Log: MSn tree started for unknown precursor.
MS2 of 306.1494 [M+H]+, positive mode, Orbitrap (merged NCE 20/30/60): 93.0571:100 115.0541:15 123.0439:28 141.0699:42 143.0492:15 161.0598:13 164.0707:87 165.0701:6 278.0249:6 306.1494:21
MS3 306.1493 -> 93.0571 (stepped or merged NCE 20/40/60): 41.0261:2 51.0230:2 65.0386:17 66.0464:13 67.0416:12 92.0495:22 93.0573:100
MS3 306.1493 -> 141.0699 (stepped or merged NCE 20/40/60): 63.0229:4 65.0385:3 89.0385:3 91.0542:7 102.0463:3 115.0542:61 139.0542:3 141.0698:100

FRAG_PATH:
C20H20NO2+ -(C14H13O2)-> C6H7N+
C20H20NO2+ -(C9H11NO2)-> C11H9+
Q: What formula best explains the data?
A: C20H19NO2
Q: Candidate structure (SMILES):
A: c1(CC2NCCc3cc(O)c(O)cc32)cccc2ccccc12
